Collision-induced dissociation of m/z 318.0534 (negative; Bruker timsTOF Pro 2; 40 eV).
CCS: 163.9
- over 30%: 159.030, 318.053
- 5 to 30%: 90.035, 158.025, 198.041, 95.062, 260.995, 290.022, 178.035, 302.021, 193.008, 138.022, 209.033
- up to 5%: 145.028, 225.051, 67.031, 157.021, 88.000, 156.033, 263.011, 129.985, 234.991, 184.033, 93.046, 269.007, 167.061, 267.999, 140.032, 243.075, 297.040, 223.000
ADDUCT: [M-H]-
FORMULA: C12H12F3N3O2S
GROUPS: aniline nitrogen; sulfonamide; benzene ring; pyrazole; trifluoromethyl
SMILES: CCn1cc(S(=O)(=O)Nc2ccccc2C(F)(F)F)cn1
